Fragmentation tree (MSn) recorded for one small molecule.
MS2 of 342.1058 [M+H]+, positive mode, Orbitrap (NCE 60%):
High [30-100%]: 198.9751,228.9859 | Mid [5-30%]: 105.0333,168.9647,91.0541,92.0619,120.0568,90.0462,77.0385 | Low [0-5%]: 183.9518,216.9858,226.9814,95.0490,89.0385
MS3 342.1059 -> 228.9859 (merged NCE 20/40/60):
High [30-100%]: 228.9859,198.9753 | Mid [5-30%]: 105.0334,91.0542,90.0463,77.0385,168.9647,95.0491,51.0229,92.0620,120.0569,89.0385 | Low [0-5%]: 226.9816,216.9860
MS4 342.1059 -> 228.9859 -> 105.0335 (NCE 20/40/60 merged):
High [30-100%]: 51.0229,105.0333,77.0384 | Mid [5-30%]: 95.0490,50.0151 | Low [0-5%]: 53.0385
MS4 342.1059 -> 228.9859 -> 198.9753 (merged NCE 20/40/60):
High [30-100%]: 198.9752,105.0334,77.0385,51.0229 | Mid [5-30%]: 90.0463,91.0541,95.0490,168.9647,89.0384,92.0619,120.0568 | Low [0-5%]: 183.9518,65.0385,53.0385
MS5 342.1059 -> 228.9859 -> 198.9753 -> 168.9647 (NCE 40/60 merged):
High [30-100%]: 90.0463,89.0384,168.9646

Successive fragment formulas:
C16H25BrNO2+ -(C7H15N)-> C9H10BrO2+ -(C2H5BrO)-> C7H5O+
C16H25BrNO2+ -(C7H15N)-> C9H10BrO2+ -(CH2O)-> C8H8BrO+ -(CH2O)-> C7H6Br+
1. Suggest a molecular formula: C16H24BrNO2
2. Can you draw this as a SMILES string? COc1cc(OC)c(CNC2CCCCCC2)cc1Br
3. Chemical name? N-(5-bromo-2,4-dimethoxybenzyl)cycloheptanamine
